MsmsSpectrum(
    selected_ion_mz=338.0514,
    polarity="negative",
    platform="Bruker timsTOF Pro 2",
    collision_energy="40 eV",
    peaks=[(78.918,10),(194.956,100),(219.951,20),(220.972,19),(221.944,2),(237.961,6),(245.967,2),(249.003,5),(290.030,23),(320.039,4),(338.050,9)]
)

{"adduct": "[M-H]-", "formula": "C14H18BrN3O2", "precursor_ion": "C14H17BrN3O2-", "name": "5-bromo-N-(1-hydroxy-2-methylpentan-2-yl)-1H-pyrrolo[2,3-b]pyridine-3-carboxamide", "smiles": "CCCC(C)(CO)NC(=O)c1c[nH]c2ncc(Br)cc12"}
